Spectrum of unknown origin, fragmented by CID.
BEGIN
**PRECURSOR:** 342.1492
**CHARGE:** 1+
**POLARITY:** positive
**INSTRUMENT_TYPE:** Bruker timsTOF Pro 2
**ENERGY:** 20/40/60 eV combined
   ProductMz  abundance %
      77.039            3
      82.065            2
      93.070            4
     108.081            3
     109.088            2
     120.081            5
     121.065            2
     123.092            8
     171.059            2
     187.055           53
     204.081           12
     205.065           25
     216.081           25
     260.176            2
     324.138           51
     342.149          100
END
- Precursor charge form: [M+H]+
- What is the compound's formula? C15H23N3O4S
- Best-matching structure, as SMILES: CC(C)c1nc(S(=O)(=O)N2CCC3(CC2)CC3C(=O)O)cn1C
